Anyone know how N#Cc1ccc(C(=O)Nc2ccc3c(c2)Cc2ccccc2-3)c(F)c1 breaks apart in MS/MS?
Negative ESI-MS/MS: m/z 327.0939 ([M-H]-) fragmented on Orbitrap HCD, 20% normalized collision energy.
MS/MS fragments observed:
strong (>30%): 120.025 [C7H3FN-] 206.060 [C14H8NO-] 327.093 [C21H12FN2O-]
medium (5-30%): 155.016
weak (<5%): 164.015
